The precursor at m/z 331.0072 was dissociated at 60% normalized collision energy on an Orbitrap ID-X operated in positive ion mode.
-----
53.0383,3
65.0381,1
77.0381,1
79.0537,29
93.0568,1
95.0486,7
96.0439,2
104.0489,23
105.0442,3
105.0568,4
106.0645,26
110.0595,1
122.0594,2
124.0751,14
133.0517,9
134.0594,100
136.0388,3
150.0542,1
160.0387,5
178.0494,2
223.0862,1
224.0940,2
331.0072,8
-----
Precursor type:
[M+H]+
Formula:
C15H11BrN2O2
Please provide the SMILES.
Cc1ccc2oc(C(=O)Nc3cccc(Br)c3)cc2n1
